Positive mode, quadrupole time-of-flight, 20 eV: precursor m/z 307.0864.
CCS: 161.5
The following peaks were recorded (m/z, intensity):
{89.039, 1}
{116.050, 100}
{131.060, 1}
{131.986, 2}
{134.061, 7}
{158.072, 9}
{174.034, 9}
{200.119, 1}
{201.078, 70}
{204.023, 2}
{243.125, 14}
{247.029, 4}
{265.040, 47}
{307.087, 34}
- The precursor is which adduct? [M+H]+
- Loss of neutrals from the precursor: C3H6 (propene) to 265.040
- Which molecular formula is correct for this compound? C13H14N4O3S
- Substructures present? sulfone, nitrile, benzene ring
- Resolved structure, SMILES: CCCn1c(O)nnc1S(=O)(=O)Cc1ccccc1C#N
- Compound: 2-{[(5-hydroxy-4-propyl-4H-1,2,4-triazol-3-yl)sulfonyl]methyl}benzonitrile
